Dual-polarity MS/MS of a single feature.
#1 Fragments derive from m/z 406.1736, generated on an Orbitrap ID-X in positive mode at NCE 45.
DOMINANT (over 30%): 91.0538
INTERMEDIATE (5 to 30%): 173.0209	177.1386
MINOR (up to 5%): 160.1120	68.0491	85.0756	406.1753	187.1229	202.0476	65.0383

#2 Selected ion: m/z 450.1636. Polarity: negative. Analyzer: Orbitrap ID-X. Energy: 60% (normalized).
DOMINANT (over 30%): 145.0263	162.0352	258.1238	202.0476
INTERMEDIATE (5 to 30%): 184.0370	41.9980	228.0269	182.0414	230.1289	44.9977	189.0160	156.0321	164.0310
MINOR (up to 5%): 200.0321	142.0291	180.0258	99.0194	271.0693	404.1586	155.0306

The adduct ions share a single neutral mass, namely 405.1663 from 406.1736 as [M+H]+, 405.1654 from 450.1636 as [M+HCOO]-.
Molecular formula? C21H22F3N3O2. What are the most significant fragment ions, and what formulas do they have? from the [M+H]+ precursor, 177.1386 C11H17N2+, 173.0209 C8H4F3O+, 160.1120 C11H14N+, 91.0538 C7H7+, 68.0491 C4H6N+. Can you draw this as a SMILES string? O=C(CNC(=O)c1cccc(C(F)(F)F)c1)NC1CCN(Cc2ccccc2)C1.
